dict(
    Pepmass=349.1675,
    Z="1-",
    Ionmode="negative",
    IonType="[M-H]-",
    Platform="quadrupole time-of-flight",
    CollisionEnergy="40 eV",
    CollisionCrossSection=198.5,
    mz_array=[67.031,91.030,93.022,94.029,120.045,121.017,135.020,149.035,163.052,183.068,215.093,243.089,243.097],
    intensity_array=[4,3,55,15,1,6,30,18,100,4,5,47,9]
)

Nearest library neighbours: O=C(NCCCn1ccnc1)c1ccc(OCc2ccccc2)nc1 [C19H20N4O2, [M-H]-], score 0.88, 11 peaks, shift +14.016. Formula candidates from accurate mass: C12H24ClFN8O (+0.6 ppm), C20H22N4O2 (+1.4 ppm), C15H23ClN8 (+3.9 ppm), C16H28ClFN2O3 (-7.1 ppm); 47 CHNOPSFCl formulas within 10 ppm. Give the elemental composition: C20H22N4O2. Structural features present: amide, benzene ring, pyridine, pyrazole. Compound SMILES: CC(Oc1ccc(C(=O)NCCCn2cccn2)cn1)c1ccccc1.
